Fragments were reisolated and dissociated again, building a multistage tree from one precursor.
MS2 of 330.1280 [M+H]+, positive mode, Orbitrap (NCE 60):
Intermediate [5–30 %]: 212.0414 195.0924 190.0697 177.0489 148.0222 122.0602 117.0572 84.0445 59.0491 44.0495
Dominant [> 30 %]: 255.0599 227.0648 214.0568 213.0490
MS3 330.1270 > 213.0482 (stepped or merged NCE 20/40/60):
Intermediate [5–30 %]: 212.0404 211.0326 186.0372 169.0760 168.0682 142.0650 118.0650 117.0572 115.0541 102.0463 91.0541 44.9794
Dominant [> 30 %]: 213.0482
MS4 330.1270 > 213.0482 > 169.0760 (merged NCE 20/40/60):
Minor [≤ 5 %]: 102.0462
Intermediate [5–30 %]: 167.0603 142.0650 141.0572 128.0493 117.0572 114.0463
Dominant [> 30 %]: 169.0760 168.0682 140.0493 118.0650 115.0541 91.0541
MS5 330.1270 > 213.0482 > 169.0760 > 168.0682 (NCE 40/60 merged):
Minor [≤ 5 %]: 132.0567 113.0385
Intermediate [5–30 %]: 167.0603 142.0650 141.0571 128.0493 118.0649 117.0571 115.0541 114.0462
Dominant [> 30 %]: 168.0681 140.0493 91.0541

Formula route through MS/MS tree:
C17H20N3O2S+ -(C5H11NO2)-> C12H9N2S+ -(CS)-> C11H9N2+ -(H)-> C11H8N2+
1. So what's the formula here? C17H19N3O2S
2. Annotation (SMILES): COCCNC(=O)CCc1csc2nc(-c3ccccc3)cn12
